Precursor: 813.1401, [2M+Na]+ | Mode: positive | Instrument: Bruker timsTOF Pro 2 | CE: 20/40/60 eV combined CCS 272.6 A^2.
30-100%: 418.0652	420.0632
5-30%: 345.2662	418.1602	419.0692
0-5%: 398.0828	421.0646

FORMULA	C16H19BrFN5O
